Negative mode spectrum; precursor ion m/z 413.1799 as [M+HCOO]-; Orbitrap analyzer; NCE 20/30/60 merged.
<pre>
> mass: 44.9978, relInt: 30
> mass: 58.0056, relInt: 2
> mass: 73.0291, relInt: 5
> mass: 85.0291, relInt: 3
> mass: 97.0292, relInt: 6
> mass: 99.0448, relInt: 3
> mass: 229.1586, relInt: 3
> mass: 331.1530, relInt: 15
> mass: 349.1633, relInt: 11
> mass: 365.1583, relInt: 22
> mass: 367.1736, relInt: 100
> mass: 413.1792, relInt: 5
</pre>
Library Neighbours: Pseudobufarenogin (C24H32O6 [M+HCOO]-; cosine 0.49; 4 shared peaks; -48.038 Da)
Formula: C19H28O7
Fragments: 367.1736 C19H27O7-, 331.1530 C19H23O5-, 44.9978 CHO2-
Class: Terpene lactones
Np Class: Terpenoids; Triterpenoids; Quassinoids
Name: Longilactone, delta-4(18)-Isomer, 2alpha-alcoho
Smiles: C=C1CC(O)C(O)C2(C)C1C(O)C1OC(=O)C3C(C)C(O)C(O)C2C13C
